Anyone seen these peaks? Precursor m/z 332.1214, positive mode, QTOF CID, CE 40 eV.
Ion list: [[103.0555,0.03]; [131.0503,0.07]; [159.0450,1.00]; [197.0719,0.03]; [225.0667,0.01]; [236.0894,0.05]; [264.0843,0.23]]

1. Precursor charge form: [M+H]+
2. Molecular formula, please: C17H15F2N3O2
3. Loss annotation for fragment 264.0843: C3H4N2
4. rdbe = 11
5. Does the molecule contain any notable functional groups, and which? amide; benzene ring; pyrrolidine; furan; pyrazole
6. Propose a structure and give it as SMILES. O=C(c1oc2ccccc2c1Cn1cccn1)N1CC(F)C(F)C1
